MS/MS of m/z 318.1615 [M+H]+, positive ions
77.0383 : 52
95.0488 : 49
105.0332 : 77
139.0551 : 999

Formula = C17H20FN3O2
Smiles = COc1ccc(Cn2cc3c(n2)CC(C)(C)CNC3=O)cc1F
Name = 2-[(3-fluoro-4-methoxyphenyl)methyl]-7,7-dimethyl-2H,4H,5H,6H,7H,8H-pyrazolo[4,3-c]azepin-4-one
Instrument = Orbitrap ID-X
Collision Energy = NCE 60
